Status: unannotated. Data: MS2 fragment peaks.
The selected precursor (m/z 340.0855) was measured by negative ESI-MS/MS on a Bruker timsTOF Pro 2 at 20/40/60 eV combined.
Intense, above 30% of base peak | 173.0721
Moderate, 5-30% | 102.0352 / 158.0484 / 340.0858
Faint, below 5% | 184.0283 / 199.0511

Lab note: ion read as [M-H]-, so M = 340.0855 + 1.0073 = 341.0928 Da.
76 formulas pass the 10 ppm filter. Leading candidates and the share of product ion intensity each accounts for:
C17H16N3O3P -0.4 ppm, 100%
C18H16ClN3O2 -1.0 ppm, 100%
C13H17Cl2N7 +1.5 ppm, 100%
C19H11N5O2 +4.4 ppm, 100%
Explained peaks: C18H16ClN3O2 ties C13H17Cl2N7. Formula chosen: C18H16ClN3O2 (-1.0 ppm, RDBE 12).
Peak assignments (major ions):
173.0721 C10H9N2O-, loss of C8H6ClNO
102.0352 C7H4N-, loss of C11H11ClN2O2
Substructure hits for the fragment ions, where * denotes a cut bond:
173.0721 *Cc1nn(C)c(=O)c2ccccc12
102.0352 *Nc1ccc(C)c(*)c1
Verdict: n1(C)nc(CC(=O)Nc2ccc(C)c(Cl)c2)c2ccccc2c1=O (formula C18H16ClN3O2).
